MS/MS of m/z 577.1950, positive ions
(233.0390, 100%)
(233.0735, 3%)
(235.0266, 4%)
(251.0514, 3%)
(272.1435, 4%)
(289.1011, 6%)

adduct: [2M+H]+
neutral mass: 288.0944
formula: C12H17FN2O3S
groups: amide; sulfonamide; benzene ring; aryl fluoride
smiles: CC(=O)Nc1ccc(F)c(S(=O)(=O)NC(C)(C)C)c1
instrument: Bruker timsTOF Pro 2
collision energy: 20 eV
ccs: 218.8
